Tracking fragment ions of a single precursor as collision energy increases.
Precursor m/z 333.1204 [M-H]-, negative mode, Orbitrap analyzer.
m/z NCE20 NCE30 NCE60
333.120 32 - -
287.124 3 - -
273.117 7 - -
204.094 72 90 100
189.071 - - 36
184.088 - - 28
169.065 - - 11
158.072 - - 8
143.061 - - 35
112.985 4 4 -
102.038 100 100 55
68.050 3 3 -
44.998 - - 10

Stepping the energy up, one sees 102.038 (C4H8NS-) lose its lead to 204.094 (C11H11FN3-).
FRAGMENTS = 204.094 C11H11FN3-; 184.088 C11H10N3-; 169.065 C10H7N3-; 102.038 C4H8NS-
FORMULA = C16H19FN4OS
SMILES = Cc1cc(C)n(-c2ccc(NC(=O)N3CCSCC3)cc2F)n1
